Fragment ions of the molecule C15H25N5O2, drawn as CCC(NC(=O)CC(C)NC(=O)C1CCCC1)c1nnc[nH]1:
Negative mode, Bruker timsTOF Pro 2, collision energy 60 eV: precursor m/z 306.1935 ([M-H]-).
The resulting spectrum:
mz_values = { 68.0258, 84.0458, 94.0403, 108.0574, 112.0768, 125.0830, 138.0914 };
intensity_values = { 4, 3, 2, 100, 34, 27, 7 };
annotation = ["C2H2N3-", "C4H6NO-", "C4H4N3-", "C5H6N3-", "C6H10NO-", "C5H9N4-", "C8H12NO-"]
